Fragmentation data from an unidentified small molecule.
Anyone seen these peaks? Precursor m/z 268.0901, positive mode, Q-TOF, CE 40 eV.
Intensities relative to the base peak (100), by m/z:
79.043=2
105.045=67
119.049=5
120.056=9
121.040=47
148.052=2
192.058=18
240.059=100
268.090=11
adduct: [M+H]+
neutral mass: 267.0819
neutral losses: C2H4 (ethylene) to 240.059
formula: C12H11F2N3O2
rdbe: 8
groups: alcohol, pyridine
smiles: OC1(C(F)(F)c2nc(-c3ccncc3)no2)CCC1
